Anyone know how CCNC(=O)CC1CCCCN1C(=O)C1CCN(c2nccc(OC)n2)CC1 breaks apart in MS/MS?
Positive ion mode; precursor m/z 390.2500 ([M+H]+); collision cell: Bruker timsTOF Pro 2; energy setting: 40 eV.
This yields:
-----
84.0810; 10
109.0401; 2
138.0669; 36
164.0824; 7
190.0979; 2
191.1056; 2
192.1140; 70
202.0975; 3
220.1090; 100
345.1919; 5
-----
Collision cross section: 188.6
